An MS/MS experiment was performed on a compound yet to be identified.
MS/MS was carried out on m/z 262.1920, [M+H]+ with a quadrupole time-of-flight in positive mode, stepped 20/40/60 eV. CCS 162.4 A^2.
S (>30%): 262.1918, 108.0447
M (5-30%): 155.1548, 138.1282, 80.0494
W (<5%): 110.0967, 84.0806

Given [M+H]+, one obtains M = 262.1920 - 1.0073 = 261.1847 Da.
The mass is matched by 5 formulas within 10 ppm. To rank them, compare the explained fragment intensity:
C15H23N3O +2.3 ppm, 98%
C12H24FN3O2 -2.0 ppm, 34%
C13H28NO2P -4.0 ppm, 16%
We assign C15H23N3O, which fits the MS/MS peaks best (+2.3 ppm; RDBE = 6).
Top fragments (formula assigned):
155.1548 C9H19N2+, loss of C6H5NO
138.1282 C9H16N+, loss of C6H8N2O
110.0967 C7H12N+, loss of C8H12N2O
108.0447 C6H6NO+, loss of C9H18N2
80.0494 C5H6N+, loss of C10H18N2O
Compound: Cc1c[nH]cc1C(=O)NC1CCN(C2CCC2)CC1; Formula: C15H23N3O
